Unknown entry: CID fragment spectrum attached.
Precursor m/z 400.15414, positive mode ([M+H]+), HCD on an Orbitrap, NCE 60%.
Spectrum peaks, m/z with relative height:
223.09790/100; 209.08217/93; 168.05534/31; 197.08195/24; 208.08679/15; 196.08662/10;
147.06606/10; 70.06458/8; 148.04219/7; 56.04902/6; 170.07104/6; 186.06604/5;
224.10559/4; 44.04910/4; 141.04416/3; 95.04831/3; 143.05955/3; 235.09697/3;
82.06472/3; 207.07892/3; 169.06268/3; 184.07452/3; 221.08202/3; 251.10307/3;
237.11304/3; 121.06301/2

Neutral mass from [M+H]+: 400.15414 - 1.0073 = 399.1469 Da.
59 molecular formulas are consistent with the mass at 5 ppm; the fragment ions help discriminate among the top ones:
C20H22ClN5O2 +1.7 ppm, 97%
C19H22N5O3P +2.1 ppm, 97%
C18H21N7O2S -2.2 ppm, 100%
C20H21F4NO3 +2.8 ppm, 92%
C15H30NO7PS -3.0 ppm, 92%
The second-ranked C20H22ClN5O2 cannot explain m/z 148.04219, whereas C18H21N7O2S assigns it as C5H10NO2S+.
On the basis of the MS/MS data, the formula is C18H21N7O2S (-2.2 ppm; 12 rings and double bonds).
Breaking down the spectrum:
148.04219 C5H10NO2S+, loss of C13H12N6
70.06458 C4H8N+, loss of C14H14N6O2S
56.04902 C3H6N+, loss of C15H16N6O2S
44.04910 C2H6N+, loss of C16H16N6O2S
Best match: CN(CC1CN(c2ncnc3c2nnn3-c2ccccc2)C1)S(=O)(=O)C1CC1 [C18H21N7O2S]
